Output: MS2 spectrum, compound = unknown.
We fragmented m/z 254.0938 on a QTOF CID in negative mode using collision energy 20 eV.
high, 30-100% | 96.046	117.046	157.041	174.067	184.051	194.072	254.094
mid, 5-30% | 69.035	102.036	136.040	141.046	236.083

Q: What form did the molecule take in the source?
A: [M-H]-
Q: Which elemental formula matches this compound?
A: C14H13N3O2
Q: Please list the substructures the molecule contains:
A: amide, aniline nitrogen, nitrile, benzene ring, furan
Q: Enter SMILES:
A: N#Cc1cccc(NCC(=O)NCc2ccco2)c1
